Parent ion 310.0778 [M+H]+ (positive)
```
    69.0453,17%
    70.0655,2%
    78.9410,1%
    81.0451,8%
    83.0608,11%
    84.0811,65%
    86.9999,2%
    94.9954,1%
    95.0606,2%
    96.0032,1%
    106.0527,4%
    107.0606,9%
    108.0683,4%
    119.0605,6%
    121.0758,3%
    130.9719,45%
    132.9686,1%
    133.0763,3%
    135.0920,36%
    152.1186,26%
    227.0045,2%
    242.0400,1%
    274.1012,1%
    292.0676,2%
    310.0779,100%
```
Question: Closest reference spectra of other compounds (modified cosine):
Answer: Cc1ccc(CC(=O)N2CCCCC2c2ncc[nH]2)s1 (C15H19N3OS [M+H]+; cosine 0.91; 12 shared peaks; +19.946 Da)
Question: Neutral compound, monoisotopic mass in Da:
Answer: 309.0703
Question: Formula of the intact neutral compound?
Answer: C14H16ClN3OS
Question: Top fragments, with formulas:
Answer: 152.1186 C8H14N3+; 135.0920 C8H11N2+; 130.9719 C5H4ClS+; 84.0811 C5H10N+; 69.0453 C3H5N2+
Question: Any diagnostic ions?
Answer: 84.0811 = tetrahydropyridinium (piperidine type)
Question: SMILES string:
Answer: O=C(Cc1ccc(Cl)s1)N1CCCCC1c1ncc[nH]1
Question: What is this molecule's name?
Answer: 2-(5-chlorothiophen-2-yl)-1-[2-(1H-imidazol-2-yl)piperidin-1-yl]ethan-1-one
Question: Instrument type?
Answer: Bruker timsTOF Pro 2
Question: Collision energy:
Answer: 20/40/60 eV combined
Question: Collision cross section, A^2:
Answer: 168.5
